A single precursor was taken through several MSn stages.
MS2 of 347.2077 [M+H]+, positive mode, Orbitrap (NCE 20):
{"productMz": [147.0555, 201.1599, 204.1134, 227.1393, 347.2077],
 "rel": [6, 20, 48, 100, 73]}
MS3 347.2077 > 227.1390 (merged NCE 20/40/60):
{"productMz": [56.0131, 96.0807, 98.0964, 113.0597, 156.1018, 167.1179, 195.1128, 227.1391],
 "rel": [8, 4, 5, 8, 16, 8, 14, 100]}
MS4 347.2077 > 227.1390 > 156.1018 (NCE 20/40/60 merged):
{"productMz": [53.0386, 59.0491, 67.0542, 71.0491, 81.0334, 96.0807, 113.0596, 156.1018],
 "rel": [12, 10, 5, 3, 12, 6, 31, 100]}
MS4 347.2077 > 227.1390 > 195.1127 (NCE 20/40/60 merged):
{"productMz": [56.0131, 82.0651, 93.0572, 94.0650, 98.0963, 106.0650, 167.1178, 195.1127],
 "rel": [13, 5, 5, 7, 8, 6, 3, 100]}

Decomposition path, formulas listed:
C18H27N4O3+ -(C7H8N2)-> C11H19N2O3+ -(C3H5NO)-> C8H14NO2+
C18H27N4O3+ -(C7H8N2)-> C11H19N2O3+ -(CH4O)-> C10H15N2O2+
Formula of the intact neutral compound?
C18H26N4O3
Enter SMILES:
COC(=O)C1CCN(CCCNC(=O)c2cc3c(ccn3C)[nH]2)CC1
